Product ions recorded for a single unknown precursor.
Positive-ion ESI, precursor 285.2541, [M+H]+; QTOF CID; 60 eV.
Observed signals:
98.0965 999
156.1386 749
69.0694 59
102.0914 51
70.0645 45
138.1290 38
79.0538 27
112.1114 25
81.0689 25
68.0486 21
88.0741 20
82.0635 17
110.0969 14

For [M+H]+ the neutral molecule weighs 285.2541 - 1.0073 = 284.2468.
Nothing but C16H32N2O2 fits inside 10 ppm (+1.6 ppm off, RDBE 2).
How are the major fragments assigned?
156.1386 C9H18NO+, loss of C7H15NO
138.1290 C9H16N+, loss of C7H17NO2
102.0914 C5H12NO+, loss of C11H21NO
98.0965 C6H12N+, loss of C10H21NO2
70.0645 C4H8N+, loss of C12H25NO2
69.0694 C5H9+, loss of C11H24N2O2
Parts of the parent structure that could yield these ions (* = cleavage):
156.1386 *CC1CCN(CC(C)O)CC1
138.1290 *CC1CCN(CC(*)C)CC1
The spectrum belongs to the C16H32N2O2 compound CC(O)CN1CCC(CN(C)CC2CCCCO2)CC1.
